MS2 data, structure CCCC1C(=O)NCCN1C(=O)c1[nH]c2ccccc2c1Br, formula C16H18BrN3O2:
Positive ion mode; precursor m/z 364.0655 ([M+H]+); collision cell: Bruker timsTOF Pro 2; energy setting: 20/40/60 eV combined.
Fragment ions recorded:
115.1233(8) | 141.1026(10) | 166.9492(22) | 186.0789(12) | 193.9604(39) | 221.9552(95) | 264.9974(100) | 336.0715(32)
CCS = 174.1
